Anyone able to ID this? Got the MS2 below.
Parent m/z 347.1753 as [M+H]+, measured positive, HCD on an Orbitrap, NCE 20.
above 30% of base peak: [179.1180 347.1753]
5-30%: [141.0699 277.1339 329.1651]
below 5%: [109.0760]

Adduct [M+H]+ -> M = 347.1753 - 1.0073 = 346.1680 Da
At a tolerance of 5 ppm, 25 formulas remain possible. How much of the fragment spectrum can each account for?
C22H22N2O2 -0.3 ppm, 100%
C17H23ClN6 +2.2 ppm, 93%
C9H21F3N8O3 -2.4 ppm, 97%
C15H19FN8O +4.2 ppm, 93%
Record: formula C22H22N2O2; mass accuracy -0.3 ppm; RDBE 13; chosen by fragment support.
What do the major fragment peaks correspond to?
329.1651 C22H21N2O+, loss of water (H2O)
277.1339 C18H17N2O+, loss of C4H6O
179.1180 C10H15N2O+, loss of C12H8O
141.0699 C11H9+, loss of C11H14N2O2
Interpreted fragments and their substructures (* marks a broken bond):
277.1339 *Nc1cccc(NC(=O)Cc2cccc3ccccc23)c1
179.1180 *Nc1cccc(NC(=O)C(C)C)c1
141.0699 *Cc1cccc2ccccc12
What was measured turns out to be CC(C)C(=O)Nc1cccc(NC(=O)Cc2cccc3ccccc23)c1, i.e. C22H22N2O2.
